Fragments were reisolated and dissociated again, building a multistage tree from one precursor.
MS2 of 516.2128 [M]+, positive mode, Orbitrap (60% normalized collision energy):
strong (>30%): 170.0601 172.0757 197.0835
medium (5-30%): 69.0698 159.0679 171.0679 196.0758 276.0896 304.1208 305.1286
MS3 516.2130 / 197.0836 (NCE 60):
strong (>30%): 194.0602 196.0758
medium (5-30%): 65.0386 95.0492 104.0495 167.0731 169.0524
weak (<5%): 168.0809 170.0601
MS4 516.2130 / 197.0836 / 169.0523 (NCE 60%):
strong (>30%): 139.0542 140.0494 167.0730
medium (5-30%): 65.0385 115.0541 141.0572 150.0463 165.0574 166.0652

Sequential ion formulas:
C29H30N3O6+, minus C16H19N2O5 gives C13H11NO+, minus C2H4 gives C11H7NO+
formula: C29H30N3O6+
smiles: CCN1C(=CC=Cc2oc3ccccc3[n+]2CCCCCC(=O)ON2C(=O)CCC2=O)Oc2ccccc21
name: CY2-SE
